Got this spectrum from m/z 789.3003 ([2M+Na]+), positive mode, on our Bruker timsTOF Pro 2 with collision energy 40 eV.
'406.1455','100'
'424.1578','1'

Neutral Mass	383.1558
Formula	C20H19F2N5O
Precursor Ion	C40H38F4N10NaO2+
